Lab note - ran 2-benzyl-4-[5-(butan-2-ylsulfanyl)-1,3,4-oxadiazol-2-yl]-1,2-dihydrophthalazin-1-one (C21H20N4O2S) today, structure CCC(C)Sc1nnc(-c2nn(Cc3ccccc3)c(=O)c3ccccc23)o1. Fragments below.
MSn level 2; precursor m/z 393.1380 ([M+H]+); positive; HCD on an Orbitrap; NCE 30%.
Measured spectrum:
57.0698	2
91.0541	100
231.0336	2
259.0283	6
281.0923	22
337.0751	9
